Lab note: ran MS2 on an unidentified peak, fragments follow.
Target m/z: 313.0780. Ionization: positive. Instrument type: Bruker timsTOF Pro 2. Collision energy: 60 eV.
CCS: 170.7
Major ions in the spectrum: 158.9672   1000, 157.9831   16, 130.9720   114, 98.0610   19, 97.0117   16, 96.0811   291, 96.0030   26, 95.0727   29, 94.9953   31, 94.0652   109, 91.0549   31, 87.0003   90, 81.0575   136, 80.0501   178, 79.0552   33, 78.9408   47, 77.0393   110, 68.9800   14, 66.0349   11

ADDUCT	[M+H]+
NEUTRAL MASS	312.0699
FORMULA	C14H17ClN2O2S
SMILES	Cc1csc(C(=O)NC(C)(C)c2c(C)noc2C)c1Cl
